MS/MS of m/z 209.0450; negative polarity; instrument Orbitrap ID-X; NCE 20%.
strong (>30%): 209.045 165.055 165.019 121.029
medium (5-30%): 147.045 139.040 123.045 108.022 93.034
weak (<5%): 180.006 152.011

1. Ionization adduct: [M-H]-
2. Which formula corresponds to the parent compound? C10H10O5
3. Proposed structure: CC1OC(=O)c2c(O)ccc(O)c2C1O
